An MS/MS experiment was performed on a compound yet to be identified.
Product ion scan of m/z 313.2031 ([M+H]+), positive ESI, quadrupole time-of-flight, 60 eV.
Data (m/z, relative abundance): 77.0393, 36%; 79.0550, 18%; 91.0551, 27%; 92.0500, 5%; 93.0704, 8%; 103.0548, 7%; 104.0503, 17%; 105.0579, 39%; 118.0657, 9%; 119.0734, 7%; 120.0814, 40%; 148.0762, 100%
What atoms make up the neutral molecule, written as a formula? C18H24N4O
SMILES: CN(C)c1ccc(C(=O)N2CCC(Cc3ncc[nH]3)CC2)cc1
